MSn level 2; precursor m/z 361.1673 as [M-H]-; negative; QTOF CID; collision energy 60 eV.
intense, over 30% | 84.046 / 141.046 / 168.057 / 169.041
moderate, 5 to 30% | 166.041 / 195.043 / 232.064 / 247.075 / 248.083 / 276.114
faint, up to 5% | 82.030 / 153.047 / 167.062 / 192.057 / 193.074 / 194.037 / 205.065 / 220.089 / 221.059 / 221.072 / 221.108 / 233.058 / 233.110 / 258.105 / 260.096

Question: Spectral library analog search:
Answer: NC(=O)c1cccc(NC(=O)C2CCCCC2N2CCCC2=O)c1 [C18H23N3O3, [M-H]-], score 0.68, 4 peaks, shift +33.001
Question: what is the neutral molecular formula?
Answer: C21H22N4O2
Question: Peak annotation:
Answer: 168.057 C10H6N3-, 141.046 C9H5N2-, 84.046 C4H6NO-
Question: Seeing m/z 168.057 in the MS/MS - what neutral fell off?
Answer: C11H15NO2
Question: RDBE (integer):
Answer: 13
Question: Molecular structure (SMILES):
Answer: N#Cc1cc(NC(=O)C2CCCCC2N2CCCC2=O)nc2ccccc12
